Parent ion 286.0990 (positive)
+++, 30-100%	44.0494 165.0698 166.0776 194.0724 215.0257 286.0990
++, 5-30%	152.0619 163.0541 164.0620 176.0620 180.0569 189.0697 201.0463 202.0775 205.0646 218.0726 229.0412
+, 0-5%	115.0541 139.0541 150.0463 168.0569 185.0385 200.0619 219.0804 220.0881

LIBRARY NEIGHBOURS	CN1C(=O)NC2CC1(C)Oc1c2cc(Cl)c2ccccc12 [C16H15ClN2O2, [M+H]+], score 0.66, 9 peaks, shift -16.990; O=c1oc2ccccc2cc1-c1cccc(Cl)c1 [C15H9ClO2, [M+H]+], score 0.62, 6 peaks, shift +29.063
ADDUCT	[M+H]+
NEUTRAL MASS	285.0920
CANDIDATE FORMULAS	C7H14ClF2N7O (+0.3 ppm), C17H16ClNO (-1.1 ppm), C15H12FN3O2 (+1.3 ppm); 15 CHNOPSFCl formulas within 5 ppm
FORMULA	C17H16ClNO
GROUPS	tertiary amine; benzene ring; pyrrolidine; aryl chloride
SMILES	CN1CC2c3ccccc3Oc3ccc(Cl)cc3C2C1
NAME	Asenapine
INSTRUMENT	Orbitrap ID-X, MSn scans merged into one pseudo-MS2
COLLISION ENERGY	merged NCE 20/40/45/60
